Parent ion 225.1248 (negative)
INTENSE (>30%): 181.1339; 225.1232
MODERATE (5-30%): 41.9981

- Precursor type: [M-H]-
- Which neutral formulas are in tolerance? C11H18N2O3 (+1.5 ppm), C9H20F2N2S (+2.4 ppm), C8H19FN2O4 (-3.6 ppm)
- Assigned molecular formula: C11H18N2O3
- Parent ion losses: CO2 (carbon dioxide) to 181.1339
- Marker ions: 41.9981 = cyanate
- Output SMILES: N1(C(=O)N2CCCC2)CCCC(C(=O)O)C1
- Instrument: Orbitrap ID-X
- Collision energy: NCE 30%
